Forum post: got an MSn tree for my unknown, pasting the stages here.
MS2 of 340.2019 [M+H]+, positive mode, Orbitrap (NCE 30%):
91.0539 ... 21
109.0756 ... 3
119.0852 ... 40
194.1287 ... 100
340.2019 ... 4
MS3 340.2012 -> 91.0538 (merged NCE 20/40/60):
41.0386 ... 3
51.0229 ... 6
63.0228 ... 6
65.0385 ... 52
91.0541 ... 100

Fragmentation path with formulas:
C20H26N3O2+ -(C13H19N3O2)-> C7H7+
Formula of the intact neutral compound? C20H25N3O2. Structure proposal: c1ccccc1C(CC)C(=O)N1CCC(c2nnc(C3CC3)o2)CC1.
